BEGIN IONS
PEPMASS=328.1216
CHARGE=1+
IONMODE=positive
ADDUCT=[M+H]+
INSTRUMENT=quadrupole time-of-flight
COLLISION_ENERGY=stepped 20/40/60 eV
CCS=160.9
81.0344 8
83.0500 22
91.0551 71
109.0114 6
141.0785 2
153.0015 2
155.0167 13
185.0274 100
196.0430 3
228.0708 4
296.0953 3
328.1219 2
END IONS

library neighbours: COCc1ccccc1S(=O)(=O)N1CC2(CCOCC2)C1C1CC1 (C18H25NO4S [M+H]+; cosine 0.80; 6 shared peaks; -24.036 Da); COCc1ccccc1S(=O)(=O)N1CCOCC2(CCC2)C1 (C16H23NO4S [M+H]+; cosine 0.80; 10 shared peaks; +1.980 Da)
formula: C15H21NO5S
precursor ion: C15H22NO5S+
fragments: 228.0708 C10H14NO3S+, 196.0430 C9H10NO2S+, 185.0274 C8H9O3S+, 155.0167 C7H7O2S+, 109.0114 C6H5S+, 91.0551 C7H7+, 83.0500 C5H7O+, 81.0344 C5H5O+
smiles: N1(S(=O)(=O)c2ccccc2COC)CCOCC12CCOC2
